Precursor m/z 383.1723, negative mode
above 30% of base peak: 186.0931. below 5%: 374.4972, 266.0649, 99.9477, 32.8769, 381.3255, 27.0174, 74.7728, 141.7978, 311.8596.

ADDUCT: [M+HCOO]-
FORMULA: C19H22N4O2
SMILES: COc1ccc2cc(CNC(=O)NCCc3ccnn3C)ccc2c1
INSTRUMENT: Bruker timsTOF Pro 2
COLLISION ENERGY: 40 eV
CCS: 202.6
